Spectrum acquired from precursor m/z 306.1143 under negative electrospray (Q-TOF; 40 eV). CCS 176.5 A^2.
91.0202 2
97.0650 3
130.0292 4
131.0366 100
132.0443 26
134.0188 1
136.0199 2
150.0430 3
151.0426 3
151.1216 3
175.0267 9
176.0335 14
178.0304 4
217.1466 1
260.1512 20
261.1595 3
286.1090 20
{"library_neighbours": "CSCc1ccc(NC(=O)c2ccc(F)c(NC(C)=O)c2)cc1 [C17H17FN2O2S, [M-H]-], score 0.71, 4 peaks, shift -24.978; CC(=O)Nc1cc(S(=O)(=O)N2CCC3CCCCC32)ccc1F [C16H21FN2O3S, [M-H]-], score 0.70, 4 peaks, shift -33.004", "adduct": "[M-H]-", "candidate_formulas": "C16H18FNO4 (-1.3 ppm), C11H19ClFN5O2 (+1.5 ppm), C19H17NO3 (+2.4 ppm), C7H17F4N7S (+4.4 ppm); 36 CHNOPSFCl formulas within 10 ppm", "formula": "C16H18FNO4", "fragments": "286.1090 C16H16NO4-; 176.0335 C9H6NO3-; 175.0267 C9H5NO3-; 132.0443 C8H6NO-; 130.0292 C8H4NO-", "smiles": "CC(=O)Nc1cc(C(=O)OC2(C3CCOC3)CC2)ccc1F", "name": "1-(oxolan-3-yl)cyclopropyl 3-acetamido-4-fluorobenzoate"}
